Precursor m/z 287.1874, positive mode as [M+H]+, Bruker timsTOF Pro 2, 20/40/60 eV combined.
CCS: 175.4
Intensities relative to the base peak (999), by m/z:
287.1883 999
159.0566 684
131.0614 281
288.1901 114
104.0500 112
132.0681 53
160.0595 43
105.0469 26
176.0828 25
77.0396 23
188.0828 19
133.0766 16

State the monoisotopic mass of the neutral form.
286.1794
What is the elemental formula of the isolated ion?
C16H23N4O+
Annotated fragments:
159.0566 C9H7N2O+; 131.0614 C8H7N2+
What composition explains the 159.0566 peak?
C9H7N2O+
What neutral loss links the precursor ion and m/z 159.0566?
C7H16N2
Formula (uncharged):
C16H22N4O
Unsaturation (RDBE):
8
Structural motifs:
amide, secondary amine, pyridine, piperidine, imidazole
Compound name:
3-methyl-N-[(3-methylpiperidin-3-yl)methyl]imidazo[1,2-a]pyridine-7-carboxamide
Proposed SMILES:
Cc1cnc2cc(C(=O)NCC3(C)CCCNC3)ccn12
